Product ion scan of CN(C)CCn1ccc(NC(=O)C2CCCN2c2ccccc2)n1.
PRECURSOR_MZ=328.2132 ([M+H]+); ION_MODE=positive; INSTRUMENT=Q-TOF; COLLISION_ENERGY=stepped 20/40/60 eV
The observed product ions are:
# BIG PEAKS [> 30 %]
146.097 328.214
# MID-SIZE PEAKS [5–30 %]
72.082 104.050
# SMALL PEAKS [≤ 5 %]
77.039 144.081
